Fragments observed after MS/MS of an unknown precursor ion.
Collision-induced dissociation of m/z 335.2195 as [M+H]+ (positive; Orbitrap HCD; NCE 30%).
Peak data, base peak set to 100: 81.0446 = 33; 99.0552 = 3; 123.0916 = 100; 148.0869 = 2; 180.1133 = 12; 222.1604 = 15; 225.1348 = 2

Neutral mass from [M+H]+: 335.2195 - 1.0073 = 334.2122 Da.
Against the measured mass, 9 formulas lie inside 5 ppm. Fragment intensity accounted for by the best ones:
C16H26N6O2 +1.5 ppm, 100%
C13H27FN6O3 -1.9 ppm, 82%
C11H27ClN10 +4.1 ppm, 97%
Equal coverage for C16H26N6O2 and C11H27ClN10 in the MS/MS; the formula we report is C16H26N6O2 (+1.5 ppm, RDBE 7).
Formulas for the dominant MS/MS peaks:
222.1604 C12H20N3O+, loss of C4H7N3O
180.1133 C9H14N3O+, loss of C7H13N3O
123.0916 C7H11N2+, loss of C9H16N4O2
81.0446 C4H5N2+, loss of C12H22N4O2
These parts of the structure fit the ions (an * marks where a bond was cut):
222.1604 *C1CC(OC)CN1Cc1ccnn1C(C)C
180.1133 *C1CC(OC)CN1Cc1ccnn1*
123.0916 *Cc1ccnn1C(C)C
81.0446 *Cc1ccnn1*
So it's O=c1[nH]nc(C2CC(OC)CN2Cc2ccnn2C(C)C)n1CC, which fits C16H26N6O2.
